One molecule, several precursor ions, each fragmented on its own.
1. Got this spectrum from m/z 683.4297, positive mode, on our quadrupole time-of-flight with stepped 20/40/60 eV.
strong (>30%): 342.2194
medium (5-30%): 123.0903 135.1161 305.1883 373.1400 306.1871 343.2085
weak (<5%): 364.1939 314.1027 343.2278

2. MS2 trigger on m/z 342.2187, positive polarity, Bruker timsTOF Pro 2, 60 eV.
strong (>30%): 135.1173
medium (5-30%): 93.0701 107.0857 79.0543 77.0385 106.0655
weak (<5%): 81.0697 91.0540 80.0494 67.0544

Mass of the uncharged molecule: 341.2112 from 683.4297 as [2M+H]+, 341.2114 from 342.2187 as [M+H]+.
{"formula": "C20H27N3O2", "fragments": "from the [2M+H]+ precursor, 342.2194 C20H28N3O2+, 135.1161 C10H15+, 123.0903 C7H11N2+", "smiles": "c1ccncc1C(C)NC(=O)CNC(=O)C12CC3CC(CC(C3)C1)C2"}
